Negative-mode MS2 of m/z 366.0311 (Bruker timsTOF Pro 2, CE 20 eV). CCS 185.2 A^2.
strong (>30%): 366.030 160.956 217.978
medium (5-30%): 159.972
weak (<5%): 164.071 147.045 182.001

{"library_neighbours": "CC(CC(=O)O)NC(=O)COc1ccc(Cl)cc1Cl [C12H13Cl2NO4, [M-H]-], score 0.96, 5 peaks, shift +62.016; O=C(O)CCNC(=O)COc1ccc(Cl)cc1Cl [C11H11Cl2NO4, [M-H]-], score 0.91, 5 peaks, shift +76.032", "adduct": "[M-H]-", "formula": "C17H15Cl2NO4", "fragments": "217.978 C8H6Cl2NO2-; 182.001 C8H5ClNO2-; 164.071 C9H10NO2-; 160.956 C6H3Cl2O-; 147.045 C9H7O2-", "groups": "carboxylic acid; amide; benzene ring; aryl chloride", "smiles": "O=C(O)CC(NC(=O)COc1ccc(Cl)cc1Cl)c1ccccc1"}
